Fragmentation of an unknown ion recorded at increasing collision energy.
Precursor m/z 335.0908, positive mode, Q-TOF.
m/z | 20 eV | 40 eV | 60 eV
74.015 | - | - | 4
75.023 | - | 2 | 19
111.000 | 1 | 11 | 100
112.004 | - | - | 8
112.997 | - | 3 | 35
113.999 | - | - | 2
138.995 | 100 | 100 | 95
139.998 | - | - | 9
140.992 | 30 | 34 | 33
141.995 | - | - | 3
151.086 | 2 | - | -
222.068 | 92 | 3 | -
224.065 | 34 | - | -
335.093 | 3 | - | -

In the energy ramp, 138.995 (C7H4ClO+) starts as the base peak and 111.000 (C6H4Cl+) ends as it.
Adduct	[M+H]+
Fragments	222.068 C12H13ClNO+; 138.995 C7H4ClO+; 111.000 C6H4Cl+; 75.023 C6H3+
Formula	C15H15ClN4O3
Smiles	C1CC(n2cc(C(=O)O)nn2)CN(C(=O)c2ccccc2Cl)C1
